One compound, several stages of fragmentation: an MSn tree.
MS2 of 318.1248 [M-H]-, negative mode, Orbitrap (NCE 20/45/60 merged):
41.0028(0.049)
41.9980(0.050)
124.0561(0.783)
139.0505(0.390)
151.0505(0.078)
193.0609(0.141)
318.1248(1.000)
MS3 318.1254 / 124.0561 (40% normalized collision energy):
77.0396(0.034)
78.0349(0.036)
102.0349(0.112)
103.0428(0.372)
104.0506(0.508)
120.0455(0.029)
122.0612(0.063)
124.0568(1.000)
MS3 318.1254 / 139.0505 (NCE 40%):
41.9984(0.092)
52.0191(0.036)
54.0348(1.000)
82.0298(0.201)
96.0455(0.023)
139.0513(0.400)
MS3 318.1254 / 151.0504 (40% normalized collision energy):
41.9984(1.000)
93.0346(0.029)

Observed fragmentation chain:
C16H17FN3O3-, minus C9H10N2O3 gives C7H7FN-
C16H17FN3O3-, minus C10H10FNO gives C6H7N2O2-
C16H17FN3O3-, minus C9H10FNO gives C7H7N2O2-
Question: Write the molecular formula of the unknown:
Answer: C16H18FN3O3
Question: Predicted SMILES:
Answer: [nH]1c(C)c(CCC(=O)Nc2ccc(C)c(F)c2)c(=O)n(C)c1=O
